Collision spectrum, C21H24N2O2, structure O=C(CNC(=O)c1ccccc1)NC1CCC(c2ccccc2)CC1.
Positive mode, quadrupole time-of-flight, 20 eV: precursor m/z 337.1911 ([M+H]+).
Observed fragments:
minor, <5%: m/z 91.0544,319.1807,337.1911
intermediate, 5-30%: m/z 105.0337,134.0606,159.1175
dominant, >30%: m/z 162.0556,176.1442
CCS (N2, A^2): 194.1
